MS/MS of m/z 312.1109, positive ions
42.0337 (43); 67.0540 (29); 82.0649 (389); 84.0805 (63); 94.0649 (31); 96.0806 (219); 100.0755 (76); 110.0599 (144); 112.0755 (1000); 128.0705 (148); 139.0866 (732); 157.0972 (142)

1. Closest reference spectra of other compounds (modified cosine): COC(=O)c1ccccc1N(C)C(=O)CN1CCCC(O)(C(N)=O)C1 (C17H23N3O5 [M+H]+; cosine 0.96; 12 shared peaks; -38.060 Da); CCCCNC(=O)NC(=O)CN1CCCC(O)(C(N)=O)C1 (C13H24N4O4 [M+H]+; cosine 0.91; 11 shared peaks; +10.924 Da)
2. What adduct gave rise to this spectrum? [M+H]+
3. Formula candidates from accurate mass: C14H18ClN3O3 (-0.1 ppm), C12H20ClF2N3S (+0.5 ppm), C10H19F2N5S2 (-4.4 ppm); 18 CHNOPSFCl formulas within 5 ppm
4. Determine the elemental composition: C14H18ClN3O3
5. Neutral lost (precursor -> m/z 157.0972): C7H6ClNO
6. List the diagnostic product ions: 84.0805 = tetrahydropyridinium (piperidine type)
7. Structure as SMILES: NC(=O)C1(O)CCCN(CC(=O)Nc2ccccc2Cl)C1
8. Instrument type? Orbitrap ID-X
9. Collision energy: NCE 60%
